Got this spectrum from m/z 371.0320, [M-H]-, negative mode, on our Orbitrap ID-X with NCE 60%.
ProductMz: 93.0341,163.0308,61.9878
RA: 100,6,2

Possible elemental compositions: C15H11F3N2O4S (+0.3 ppm), C10H9FN8O5S (-2.1 ppm), C18H13FN2O2S2 (-2.6 ppm), C18H10F2N2O3S (+3.4 ppm), C13H18Cl2O8 (+3.8 ppm); 101 CHNOPSFCl formulas within 5 ppm
Based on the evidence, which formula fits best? C15H11F3N2O4S
Which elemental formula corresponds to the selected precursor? C15H10F3N2O4S-
Lost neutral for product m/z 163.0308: C7H6F2O3S
Compound: 4-[2-(difluoromethoxy)benzenesulfonyl]-8-fluoro-1,2,3,4-tetrahydroquinoxalin-2-one
Give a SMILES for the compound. O=C1CN(S(=O)(=O)c2ccccc2OC(F)F)c2cccc(F)c2N1
